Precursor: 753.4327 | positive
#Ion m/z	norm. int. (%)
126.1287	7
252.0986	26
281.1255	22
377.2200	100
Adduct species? [2M+H]+. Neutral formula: C19H28N4O4. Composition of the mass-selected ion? C38H57N8O8+. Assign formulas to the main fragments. 126.1287 C8H16N+. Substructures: amide; lactam; alcohol; pyrrolidine. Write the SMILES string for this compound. C1C(O)CN(C(=O)C2CC(=O)N(C3CCC(C)CC3)C2)C1c1nnc(C)o1. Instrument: Bruker timsTOF Pro 2. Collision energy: 40 eV. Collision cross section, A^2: 274.7.
